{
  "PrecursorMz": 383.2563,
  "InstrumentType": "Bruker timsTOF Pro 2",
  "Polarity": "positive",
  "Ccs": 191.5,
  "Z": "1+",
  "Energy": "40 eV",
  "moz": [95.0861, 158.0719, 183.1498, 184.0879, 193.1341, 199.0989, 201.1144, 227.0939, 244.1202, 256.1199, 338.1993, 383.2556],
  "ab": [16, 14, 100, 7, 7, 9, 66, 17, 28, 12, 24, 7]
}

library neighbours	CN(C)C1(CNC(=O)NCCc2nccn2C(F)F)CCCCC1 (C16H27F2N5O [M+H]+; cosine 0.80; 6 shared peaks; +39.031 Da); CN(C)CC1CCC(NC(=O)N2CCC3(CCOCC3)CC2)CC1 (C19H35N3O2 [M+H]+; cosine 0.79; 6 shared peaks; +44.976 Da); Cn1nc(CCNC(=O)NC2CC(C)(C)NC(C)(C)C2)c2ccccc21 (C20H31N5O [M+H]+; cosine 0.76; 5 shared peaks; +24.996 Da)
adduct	[M+H]+
neutral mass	382.2481
candidate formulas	C13H32ClFN10 (+1.6 ppm), C21H30N6O (+2.4 ppm), C20H40ClFOS (+4.7 ppm), C18H40ClN2O2P (-6.7 ppm); 36 CHNOPSFCl formulas within 10 ppm
formula	C21H30N6O
neutral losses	C2H7N (dimethylamine or ethylamine) to 338.1993
rdbe	10
smiles	CN(C)CC1(CNC(=O)N2CCn3c(nnc3-c3ccccc3)C2)CCCC1
